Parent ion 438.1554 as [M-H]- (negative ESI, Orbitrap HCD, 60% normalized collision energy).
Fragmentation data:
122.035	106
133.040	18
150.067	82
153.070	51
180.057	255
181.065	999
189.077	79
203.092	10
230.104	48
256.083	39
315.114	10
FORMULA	C25H21N5O3
FRAGMENTS	230.104 C11H12N5O-, 189.077 C9H9N4O-, 181.065 C13H9O-, 153.070 C12H9-, 122.035 C5H4N3O-
GROUPS	amide, benzene ring, pyrazole, pyrimidine
SMILES	c1(=O)nc(-n2nc(C)cc2NC(=O)C2c3ccccc3Oc3ccccc32)[nH]c2c1CCC2
